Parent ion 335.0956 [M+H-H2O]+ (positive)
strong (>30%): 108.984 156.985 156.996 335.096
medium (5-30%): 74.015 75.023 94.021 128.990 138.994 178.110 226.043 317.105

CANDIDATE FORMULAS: C17H18ClFN2O3 (-0.3 ppm), C10H17F5N4O2S (-1.0 ppm), C15H22F2O3S2 (+3.0 ppm), C14H19ClF2N2O4 (-3.6 ppm), C9H16F4N4O6 (-4.9 ppm); 52 CHNOPSFCl formulas within 5 ppm
FORMULA: C17H18ClFN2O3
FRAGMENTS: 226.043 C11H10ClFNO+, 156.985 C7H3ClFO+, 138.994 C7H4ClO+, 108.984 C6H2Cl+, 74.015 C6H2+
RDBE: 9
GROUPS: amide, alcohol, tertiary amine, benzene ring, piperazine, furan, aryl fluoride
SMILES: O=C(c1c(F)cccc1Cl)N1CCN(CC(O)c2ccco2)CC1
INSTRUMENT: Orbitrap ID-X, MSn scans merged into one pseudo-MS2
COLLISION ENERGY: stepped or merged NCE 20/40/45/60
